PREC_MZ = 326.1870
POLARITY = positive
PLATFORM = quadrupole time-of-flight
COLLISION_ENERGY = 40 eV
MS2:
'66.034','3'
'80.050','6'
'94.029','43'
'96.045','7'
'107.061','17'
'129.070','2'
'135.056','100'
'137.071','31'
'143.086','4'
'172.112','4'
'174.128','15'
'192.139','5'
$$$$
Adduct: [M+H]+. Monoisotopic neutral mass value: 325.1790. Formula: C19H23N3O2. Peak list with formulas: 137.071 C7H9N2O+; 135.056 C7H7N2O+; 107.061 C6H7N2+. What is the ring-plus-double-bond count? 10. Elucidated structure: Cc1ncc(C(=O)N2CCC(c3ccccc3CO)CC2)c(C)n1. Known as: {2-[1-(2,4-dimethylpyrimidine-5-carbonyl)piperidin-4-yl]phenyl}methanol.
